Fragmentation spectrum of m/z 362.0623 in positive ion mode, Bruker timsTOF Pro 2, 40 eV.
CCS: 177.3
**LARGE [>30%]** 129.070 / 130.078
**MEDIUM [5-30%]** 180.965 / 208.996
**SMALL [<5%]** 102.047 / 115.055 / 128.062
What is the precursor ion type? [M+H]+. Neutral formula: C15H16BrN5O. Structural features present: amide, benzene ring, aryl bromide. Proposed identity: 1-(3-bromophenyl)-N-[1-(1H-1,2,3,4-tetrazol-5-yl)cyclopropyl]cyclobutane-1-carboxamide. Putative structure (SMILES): C1(C(=O)NC2(c3nnn[nH]3)CC2)(c2cccc(Br)c2)CCC1.
